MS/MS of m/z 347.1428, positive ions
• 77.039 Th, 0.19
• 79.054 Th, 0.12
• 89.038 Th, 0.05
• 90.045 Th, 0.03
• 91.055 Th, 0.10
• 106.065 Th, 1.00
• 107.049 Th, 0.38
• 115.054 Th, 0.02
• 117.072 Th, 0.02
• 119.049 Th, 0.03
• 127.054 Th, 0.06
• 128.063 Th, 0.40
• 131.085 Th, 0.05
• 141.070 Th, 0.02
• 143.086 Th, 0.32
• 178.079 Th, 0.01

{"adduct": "[M+H]+", "neutral_mass": "346.1351", "candidate_formulas": "C13H25F2O6P (-0.5 ppm), C18H22N2O3S (+1.2 ppm), C10H26N4O5S2 (+3.1 ppm), C15H18N6O4 (-9.9 ppm); 78 CHNOPSFCl formulas within 10 ppm", "formula": "C18H22N2O3S", "precursor_ion": "C18H23N2O3S+", "smiles": "c1(C(=O)NCc2ccc(S(N)(=O)=O)cc2)ccccc1CC(C)C", "instrument": "Bruker timsTOF Pro 2", "collision_energy": "60 eV", "ccs": "188.4"}
